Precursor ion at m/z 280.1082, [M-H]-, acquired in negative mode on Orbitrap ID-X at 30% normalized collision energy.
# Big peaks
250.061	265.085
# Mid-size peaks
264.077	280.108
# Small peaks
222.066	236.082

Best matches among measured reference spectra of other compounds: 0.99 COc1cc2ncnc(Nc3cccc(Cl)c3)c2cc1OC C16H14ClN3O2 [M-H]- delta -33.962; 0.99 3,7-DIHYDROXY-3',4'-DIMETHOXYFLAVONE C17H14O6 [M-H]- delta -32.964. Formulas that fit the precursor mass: C8H19N5O4S (-1.1 ppm), C13H19ClF3N (-1.2 ppm), C8H16F5N3O2 (-2.8 ppm), C16H15N3O2 (-3.4 ppm), C7H17FN7O2P (-3.8 ppm); 11 CHNOPSFCl formulas within 5 ppm. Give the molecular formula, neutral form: C16H15N3O2. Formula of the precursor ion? C16H14N3O2-. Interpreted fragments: 265.085 C15H11N3O2-; 264.077 C15H10N3O2-; 250.061 C14H8N3O2-; 236.082 C14H10N3O-. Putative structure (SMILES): COc1cc2ncnc(Nc3ccccc3)c2cc1OC.
